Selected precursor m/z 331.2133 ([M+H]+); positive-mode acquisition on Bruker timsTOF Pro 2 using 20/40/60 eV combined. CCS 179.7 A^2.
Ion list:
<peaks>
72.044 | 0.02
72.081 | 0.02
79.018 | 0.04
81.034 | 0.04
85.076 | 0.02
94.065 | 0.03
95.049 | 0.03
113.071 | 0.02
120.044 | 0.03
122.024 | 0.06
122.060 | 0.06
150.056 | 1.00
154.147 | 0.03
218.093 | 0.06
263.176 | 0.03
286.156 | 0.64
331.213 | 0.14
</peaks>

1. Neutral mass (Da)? 330.2056
2. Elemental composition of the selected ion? C18H27N4O2+
3. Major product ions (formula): 286.156 C16H20N3O2+, 263.176 C15H23N2O2+, 218.093 C11H12N3O2+, 122.060 C7H8NO+, 95.049 C6H7O+, 81.034 C5H5O+, 79.018 C5H3O+
4. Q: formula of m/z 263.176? C15H23N2O2+
5. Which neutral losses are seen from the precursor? C2H7N (dimethylamine or ethylamine) to 286.156
6. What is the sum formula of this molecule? C18H26N4O2
7. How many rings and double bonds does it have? 8
8. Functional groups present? amide, tertiary amine, furan, pyrazole
9. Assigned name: N-cyclopentyl-N-[2-(dimethylamino)ethyl]-5-[(1H-pyrazol-1-yl)methyl]furan-2-carboxamide
10. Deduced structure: CN(C)CCN(C(=O)c1ccc(Cn2cccn2)o1)C1CCCC1
